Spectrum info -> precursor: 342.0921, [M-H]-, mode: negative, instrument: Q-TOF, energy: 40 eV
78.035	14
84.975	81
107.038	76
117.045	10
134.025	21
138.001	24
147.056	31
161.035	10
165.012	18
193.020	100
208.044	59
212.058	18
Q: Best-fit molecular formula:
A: C17H17N3O3S
Q: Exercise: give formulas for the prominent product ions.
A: 212.058 C12H8N2O2-, 208.044 C10H10NO2S-, 193.020 C9H7NO2S-, 165.012 C7H5N2OS-, 147.056 C8H7N2O-, 134.025 C7H4NO2-, 107.038 C6H5NO-, 84.975 C3HOS-
Q: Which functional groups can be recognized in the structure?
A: amide; methoxy; thioether; benzene ring; pyridine
Q: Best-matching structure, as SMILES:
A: c1cc(OC)ccc1NC(=O)C1CSCN1C(=O)c1ccncc1
Q: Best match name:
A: N-(4-methoxyphenyl)-3-(pyridine-4-carbonyl)-1,3-thiazolidine-4-carboxamide
